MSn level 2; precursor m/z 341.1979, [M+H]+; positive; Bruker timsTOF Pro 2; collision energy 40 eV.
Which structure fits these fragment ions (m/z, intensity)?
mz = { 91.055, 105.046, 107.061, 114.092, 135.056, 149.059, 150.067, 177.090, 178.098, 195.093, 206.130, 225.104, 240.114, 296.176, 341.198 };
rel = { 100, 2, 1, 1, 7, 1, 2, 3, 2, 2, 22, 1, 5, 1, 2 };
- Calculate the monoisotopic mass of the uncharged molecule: 340.1899
- Major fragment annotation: 240.114 C14H14N3O+, 206.130 C11H16N3O+, 135.056 C7H7N2O+, 91.055 C7H7+
- Ion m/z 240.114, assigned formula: C14H14N3O+
- Is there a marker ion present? 91.055 = benzyl/tropylium
- What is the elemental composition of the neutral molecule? C19H24N4O2
- Functional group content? amide; aniline nitrogen; benzene ring; pyridine
- Any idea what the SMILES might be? CCN(CC)C(=O)CNc1ccnc(C(=O)NCc2ccccc2)c1
